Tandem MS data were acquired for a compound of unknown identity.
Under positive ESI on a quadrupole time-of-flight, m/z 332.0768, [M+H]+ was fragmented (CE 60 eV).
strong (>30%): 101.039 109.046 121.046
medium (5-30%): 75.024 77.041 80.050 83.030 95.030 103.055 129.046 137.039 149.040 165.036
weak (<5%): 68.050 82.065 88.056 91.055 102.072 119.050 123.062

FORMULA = C14H15F2NO4S
SMILES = N1(S(=O)(=O)c2oc3ccc(F)cc3c2C)CC(F)CC1CO
NAME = {4-fluoro-1-[(5-fluoro-3-methyl-1-benzofuran-2-yl)sulfonyl]pyrrolidin-2-yl}methanol
